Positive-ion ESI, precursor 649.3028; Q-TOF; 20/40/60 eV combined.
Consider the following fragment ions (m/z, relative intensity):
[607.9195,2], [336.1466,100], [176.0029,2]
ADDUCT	[2M+Na]+
FORMULA	C15H24ClN3O2
